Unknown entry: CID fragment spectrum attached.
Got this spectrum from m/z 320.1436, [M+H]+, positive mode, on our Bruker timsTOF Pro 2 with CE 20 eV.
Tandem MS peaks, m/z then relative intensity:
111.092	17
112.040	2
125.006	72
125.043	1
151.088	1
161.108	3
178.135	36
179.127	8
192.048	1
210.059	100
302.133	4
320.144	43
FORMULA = C16H21N3O2S
SMILES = Cc1cscc1C(=O)NC1CCOC1c1c(C)nn(C)c1C
